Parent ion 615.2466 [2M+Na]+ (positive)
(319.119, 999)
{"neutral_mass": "296.1292", "formula": "C15H21ClN2O2", "instrument": "Bruker timsTOF Pro 2", "collision_energy": "20 eV", "ccs": "257.8"}
